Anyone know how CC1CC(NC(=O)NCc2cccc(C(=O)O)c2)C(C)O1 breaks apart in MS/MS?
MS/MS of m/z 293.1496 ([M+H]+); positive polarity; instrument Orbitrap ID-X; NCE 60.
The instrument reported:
{"mzs": [42.034, 43.018, 45.033, 55.054, 56.049, 57.033, 72.080, 74.060, 79.054, 81.070, 89.038, 95.049, 98.096, 106.065, 107.049, 123.091, 135.044, 149.071, 160.039, 195.076],
 "intensities": [0.05, 0.47, 0.07, 0.23, 0.65, 0.11, 0.55, 1.00, 0.20, 0.16, 0.03, 0.05, 0.13, 0.08, 0.08, 0.06, 0.81, 0.05, 0.06, 0.04],
 "ann": ["C2H4N+", "C2H3O+", "C2H5O+", "C4H7+", "C3H6N+", "C3H5O+", "C4H10N+", "C3H8NO+", "C6H7+", "C6H9+", "C7H5+", "C6H7O+", "C6H12N+", "C7H8N+", "C7H7O+", "C7H11N2+", "C8H7O2+", "C8H9N2O+", "C9H6NO2+", "C9H11N2O3+"]}
